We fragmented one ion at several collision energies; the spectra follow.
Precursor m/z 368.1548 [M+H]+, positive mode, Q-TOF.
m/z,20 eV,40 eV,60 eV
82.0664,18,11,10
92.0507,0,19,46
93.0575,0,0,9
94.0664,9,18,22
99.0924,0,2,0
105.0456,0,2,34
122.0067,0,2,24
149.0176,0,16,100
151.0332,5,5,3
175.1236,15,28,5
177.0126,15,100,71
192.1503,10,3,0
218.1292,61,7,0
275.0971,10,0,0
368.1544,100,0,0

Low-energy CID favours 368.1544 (C19H22N5OS+), whereas high-energy CID favours 149.0176 (C7H5N2S+).
1. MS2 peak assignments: 275.0971 C13H15N4OS+, 218.1292 C12H16N3O+, 192.1503 C11H18N3+, 177.0126 C8H5N2OS+, 175.1236 C11H15N2+, 149.0176 C7H5N2S+, 105.0456 C6H5N2+, 94.0664 C6H8N+
2. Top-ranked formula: C19H21N5OS
3. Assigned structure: Nc1c(C(=O)NC2CCN(Cc3cccnc3)CC2)sc2ncccc12
